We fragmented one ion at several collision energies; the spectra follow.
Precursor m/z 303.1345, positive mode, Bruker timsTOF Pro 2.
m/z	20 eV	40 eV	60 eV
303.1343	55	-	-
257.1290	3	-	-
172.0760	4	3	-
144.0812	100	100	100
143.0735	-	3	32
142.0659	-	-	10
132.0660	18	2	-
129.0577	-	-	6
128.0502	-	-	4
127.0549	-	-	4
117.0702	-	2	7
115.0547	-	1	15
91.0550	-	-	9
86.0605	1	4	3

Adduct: [M+H]+
Fragments: 144.0812 C10H10N+, 143.0735 C10H9N+, 132.0660 C5H10NO3+, 115.0547 C9H7+
Formula: C16H18N2O4
Smiles: Cc1cccc2[nH]cc(CC(=O)N3CCOC(C(=O)O)C3)c12
Name: 4-[2-(4-methyl-1H-indol-3-yl)acetyl]morpholine-2-carboxylic acid
